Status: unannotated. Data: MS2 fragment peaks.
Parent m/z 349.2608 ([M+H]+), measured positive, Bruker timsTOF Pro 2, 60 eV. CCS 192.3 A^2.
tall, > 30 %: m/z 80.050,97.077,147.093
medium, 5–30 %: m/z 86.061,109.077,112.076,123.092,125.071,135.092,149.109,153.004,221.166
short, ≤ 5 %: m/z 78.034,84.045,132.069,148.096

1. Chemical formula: C19H32N4O2
2. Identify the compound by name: N-(cyclohexylmethyl)-2-[(2S,4R)-2-(4,5-dimethyl-1H-imidazol-2-yl)-4-methoxypyrrolidin-1-yl]acetamide
3. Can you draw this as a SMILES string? COC1CC(c2nc(C)c(C)[nH]2)N(CC(=O)NCC2CCCCC2)C1
